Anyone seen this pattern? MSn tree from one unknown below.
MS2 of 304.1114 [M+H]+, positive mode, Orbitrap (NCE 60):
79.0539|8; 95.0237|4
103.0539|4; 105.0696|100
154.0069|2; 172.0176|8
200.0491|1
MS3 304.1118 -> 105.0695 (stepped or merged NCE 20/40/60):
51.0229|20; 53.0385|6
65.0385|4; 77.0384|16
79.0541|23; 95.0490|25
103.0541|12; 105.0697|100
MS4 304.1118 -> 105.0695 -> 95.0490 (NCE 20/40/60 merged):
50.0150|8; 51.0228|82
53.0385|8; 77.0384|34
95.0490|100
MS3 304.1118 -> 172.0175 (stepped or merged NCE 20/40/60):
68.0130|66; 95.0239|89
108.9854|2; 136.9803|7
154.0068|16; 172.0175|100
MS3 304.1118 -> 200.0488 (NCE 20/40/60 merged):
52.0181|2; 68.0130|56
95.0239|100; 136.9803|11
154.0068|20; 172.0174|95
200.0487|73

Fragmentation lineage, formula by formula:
C15H18N3O2S+ -(C7H9N3O2S)-> C8H9+
C15H18N3O2S+ -(C10H12)-> C5H6N3O2S+
C15H18N3O2S+ -(C8H8)-> C7H10N3O2S+
FORMULA	C15H17N3O2S
SMILES	c1(N)nc(SCc2ccc(C)cc2)ncc1C(=O)OCC
